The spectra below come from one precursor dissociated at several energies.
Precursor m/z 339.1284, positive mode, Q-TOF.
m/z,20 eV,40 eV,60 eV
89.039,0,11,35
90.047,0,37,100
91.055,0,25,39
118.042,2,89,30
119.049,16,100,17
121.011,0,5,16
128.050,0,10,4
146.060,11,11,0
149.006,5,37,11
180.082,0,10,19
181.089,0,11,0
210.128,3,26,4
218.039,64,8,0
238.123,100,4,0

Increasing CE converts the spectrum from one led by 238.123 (C16H16NO+) to one led by 90.047 (C7H6+).
Precursor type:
[M+H]+
Can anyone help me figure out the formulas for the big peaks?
238.123 C16H16NO+; 218.039 C10H8N3OS+; 210.128 C15H16N+; 181.089 C13H11N+; 180.082 C13H10N+; 149.006 C8H5OS+; 146.060 C9H8NO+; 128.050 C9H6N+
Empirical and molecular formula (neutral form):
C18H18N4OS
Proposed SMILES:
CCc1cccc(NC(=O)c2ccc(CSc3nnc[nH]3)cc2)c1
What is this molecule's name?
N-(3-ethylphenyl)-4-[(4H-1,2,4-triazol-3-ylsulfanyl)methyl]benzamide
